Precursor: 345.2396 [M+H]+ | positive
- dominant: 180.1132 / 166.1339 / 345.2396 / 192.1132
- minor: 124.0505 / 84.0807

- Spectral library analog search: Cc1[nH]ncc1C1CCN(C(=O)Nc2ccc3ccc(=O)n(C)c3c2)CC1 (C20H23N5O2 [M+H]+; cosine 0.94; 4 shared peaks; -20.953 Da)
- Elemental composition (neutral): C18H28N6O
- Report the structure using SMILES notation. Cc1c(NC(=O)N2CCC(c3ccnn3C)CC2)cnn1CC(C)C
- Instrument: Orbitrap ID-X
- Energy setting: 20% (normalized)
